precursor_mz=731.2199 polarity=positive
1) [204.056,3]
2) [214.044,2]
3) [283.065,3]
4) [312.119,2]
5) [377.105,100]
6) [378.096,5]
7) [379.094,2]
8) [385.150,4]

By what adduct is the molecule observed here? [2M+Na]+. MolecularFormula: C18H18N4O2S. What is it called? N-cyclopropyl-4-methyl-N-[(5-methylfuran-2-yl)methyl]-2-(pyrimidin-2-yl)-1,3-thiazole-5-carboxamide. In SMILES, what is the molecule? Cc1ccc(CN(C(=O)c2sc(-c3ncccn3)nc2C)C2CC2)o1. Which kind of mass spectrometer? Bruker timsTOF Pro 2. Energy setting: 60 eV. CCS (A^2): 274.6.
